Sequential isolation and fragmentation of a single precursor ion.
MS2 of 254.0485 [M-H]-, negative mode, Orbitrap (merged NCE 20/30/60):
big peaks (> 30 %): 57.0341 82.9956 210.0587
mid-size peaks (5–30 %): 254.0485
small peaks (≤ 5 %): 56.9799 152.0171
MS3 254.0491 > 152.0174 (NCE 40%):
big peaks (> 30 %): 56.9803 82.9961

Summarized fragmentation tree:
C11H12NO4S- -(C4H6O3)-> C7H6NOS-
1. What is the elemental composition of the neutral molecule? C11H13NO4S
2. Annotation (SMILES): O=C(O)CC1COCCN1C(=O)c1cccs1
